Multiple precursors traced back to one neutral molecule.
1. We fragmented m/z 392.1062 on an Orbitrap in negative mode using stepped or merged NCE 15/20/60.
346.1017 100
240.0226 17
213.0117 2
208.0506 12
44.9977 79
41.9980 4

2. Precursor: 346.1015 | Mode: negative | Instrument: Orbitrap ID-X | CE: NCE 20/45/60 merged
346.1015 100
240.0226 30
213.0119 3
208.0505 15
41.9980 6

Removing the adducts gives 347.1080 from 392.1062 as [M+HCOO]-, 347.1088 from 346.1015 as [M-H]-.
Q: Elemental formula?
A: C20H17N3OS
Q: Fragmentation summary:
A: from the [M+HCOO]- precursor, 346.1017 C20H16N3OS-, 240.0226 C12H6N3OS-, 41.9980 CNO-
Q: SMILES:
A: Cc1ccc(C(=O)Nc2cccc(-c3cn4ccsc4n3)c2)cc1C
